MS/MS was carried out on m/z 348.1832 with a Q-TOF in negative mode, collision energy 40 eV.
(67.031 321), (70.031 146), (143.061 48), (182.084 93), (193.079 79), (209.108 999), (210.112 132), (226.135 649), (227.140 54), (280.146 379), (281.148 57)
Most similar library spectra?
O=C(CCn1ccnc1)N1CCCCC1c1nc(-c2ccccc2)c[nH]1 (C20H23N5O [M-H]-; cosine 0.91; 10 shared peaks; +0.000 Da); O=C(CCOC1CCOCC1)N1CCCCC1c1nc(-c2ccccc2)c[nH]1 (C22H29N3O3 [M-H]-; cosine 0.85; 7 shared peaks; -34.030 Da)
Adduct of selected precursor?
[M-H]-
Neutral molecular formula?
C20H23N5O
What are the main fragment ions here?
280.146 C17H18N3O-; 226.135 C14H16N3-; 209.108 C14H13N2-
Q: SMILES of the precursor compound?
O=C(CCn1cccn1)N1CCCCC1c1nc(-c2ccccc2)c[nH]1
